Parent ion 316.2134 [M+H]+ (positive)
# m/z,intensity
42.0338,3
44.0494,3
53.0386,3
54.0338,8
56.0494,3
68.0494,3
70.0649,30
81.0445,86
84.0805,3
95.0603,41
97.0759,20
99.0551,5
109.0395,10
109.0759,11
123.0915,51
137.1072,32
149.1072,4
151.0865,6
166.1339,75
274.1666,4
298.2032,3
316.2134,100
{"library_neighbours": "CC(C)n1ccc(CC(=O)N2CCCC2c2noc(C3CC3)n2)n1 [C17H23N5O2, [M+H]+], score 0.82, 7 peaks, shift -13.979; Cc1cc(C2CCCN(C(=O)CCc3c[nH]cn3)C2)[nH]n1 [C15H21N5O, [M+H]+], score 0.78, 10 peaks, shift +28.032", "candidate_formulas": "C17H25N5O (+0.7 ppm), C15H30N3O2P (-4.6 ppm), C16H29NO5 (+4.9 ppm); 7 CHNOPSFCl formulas within 5 ppm", "formula": "C17H25N5O", "smiles": "C1CCN(C(=O)Cc2ccn(C(C)C)n2)CC1c1ccnn1C", "instrument": "Orbitrap ID-X, MSn scans merged into one pseudo-MS2", "collision_energy": "NCE 20/30/40/45/60 merged"}
